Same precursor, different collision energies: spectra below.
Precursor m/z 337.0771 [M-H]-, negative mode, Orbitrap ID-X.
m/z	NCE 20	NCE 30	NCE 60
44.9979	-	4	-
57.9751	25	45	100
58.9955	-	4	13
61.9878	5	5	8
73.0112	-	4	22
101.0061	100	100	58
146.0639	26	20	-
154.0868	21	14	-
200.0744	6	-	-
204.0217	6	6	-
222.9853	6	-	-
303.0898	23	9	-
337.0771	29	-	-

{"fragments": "146.0639 C6H12NOS-; 73.0112 C3H5S-; 58.9955 C2H3S-; 57.9751 CNS-", "formula": "C16H19ClN2O2S", "smiles": "c1c(-c2ccc(Cl)cc2)noc1CSCC(=O)NC(C)(C)C"}
